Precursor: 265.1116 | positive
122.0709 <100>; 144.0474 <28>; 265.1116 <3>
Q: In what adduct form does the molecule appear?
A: [M]+
Q: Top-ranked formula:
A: C12H17N4OS+
Q: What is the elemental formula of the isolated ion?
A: C12H17N4OS+
Q: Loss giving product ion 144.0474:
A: C6H7N3
Q: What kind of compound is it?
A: Pyrimidines and pyrimidine derivatives
Q: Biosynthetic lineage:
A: Alkaloids / Nicotinic acid alkaloids
Q: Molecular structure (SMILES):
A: Cc1ncc(C[n+]2csc(CCO)c2C)c(N)n1
Q: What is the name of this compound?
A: thiamine
Q: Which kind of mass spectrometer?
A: Orbitrap ID-X
Q: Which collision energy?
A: 15% (normalized)
